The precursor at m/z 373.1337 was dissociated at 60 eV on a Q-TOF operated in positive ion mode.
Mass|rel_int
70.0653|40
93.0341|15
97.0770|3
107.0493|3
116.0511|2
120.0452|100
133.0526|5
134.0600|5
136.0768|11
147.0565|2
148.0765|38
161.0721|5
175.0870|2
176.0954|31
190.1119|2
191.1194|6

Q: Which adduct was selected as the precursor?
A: [M+H]+
Q: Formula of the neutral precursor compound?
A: C18H20N4O3S
Q: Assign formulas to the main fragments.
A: 148.0765 C9H10NO+, 120.0452 C7H6NO+, 70.0653 C4H8N+
Q: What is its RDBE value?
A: 11
Q: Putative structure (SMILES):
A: c1(O)ccc(N2CCN(CC3=Nc4ccccc4S(=O)(=O)N3)CC2)cc1
